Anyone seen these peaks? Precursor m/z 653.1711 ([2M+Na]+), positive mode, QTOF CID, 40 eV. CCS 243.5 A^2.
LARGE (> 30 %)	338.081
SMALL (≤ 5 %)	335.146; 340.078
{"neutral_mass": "315.0907", "formula": "C17H14FNO4", "rdbe": "11"}
